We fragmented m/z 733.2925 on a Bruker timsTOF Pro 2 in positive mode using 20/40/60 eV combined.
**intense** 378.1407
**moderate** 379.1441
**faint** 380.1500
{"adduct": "[2M+Na]+", "formula": "C17H20F3N3O2"}
